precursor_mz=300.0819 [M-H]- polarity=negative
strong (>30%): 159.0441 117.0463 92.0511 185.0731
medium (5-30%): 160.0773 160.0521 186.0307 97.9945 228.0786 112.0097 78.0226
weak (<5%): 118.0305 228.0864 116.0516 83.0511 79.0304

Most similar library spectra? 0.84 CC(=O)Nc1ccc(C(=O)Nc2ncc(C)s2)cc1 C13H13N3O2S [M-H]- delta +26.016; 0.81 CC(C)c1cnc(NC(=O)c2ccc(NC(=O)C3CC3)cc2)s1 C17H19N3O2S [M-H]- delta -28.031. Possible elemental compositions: C10H18F3N3S2 (-0.8 ppm), C15H15N3O2S (+2.3 ppm), C13H17FNO4P (+4.2 ppm); 44 CHNOPSFCl formulas within 10 ppm. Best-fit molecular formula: C15H15N3O2S. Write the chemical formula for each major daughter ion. 185.0731 C11H9N2O-, 160.0773 C10H10NO-, 159.0441 C10H7O2-, 117.0463 C7H5N2-, 92.0511 C6H6N-. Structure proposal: Cc1cnc(NC(=O)c2ccc(NC(=O)C3CC3)cc2)s1. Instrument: Bruker timsTOF Pro 2. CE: 60 eV. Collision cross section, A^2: 179.0.
